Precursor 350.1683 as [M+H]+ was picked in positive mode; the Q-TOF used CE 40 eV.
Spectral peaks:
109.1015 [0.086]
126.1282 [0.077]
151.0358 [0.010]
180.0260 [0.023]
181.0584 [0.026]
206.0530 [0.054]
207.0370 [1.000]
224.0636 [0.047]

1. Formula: C18H21F2N3O2
2. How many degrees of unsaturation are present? 9
3. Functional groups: amide; benzene ring; pyrazole; aryl fluoride
4. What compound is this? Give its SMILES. CC1(C)CC(NC(=O)c2c[nH]nc2-c2c(F)cccc2F)C(C)(C)O1
5. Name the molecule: 3-(2,6-difluorophenyl)-N-(2,2,5,5-tetramethyloxolan-3-yl)-1H-pyrazole-4-carboxamide
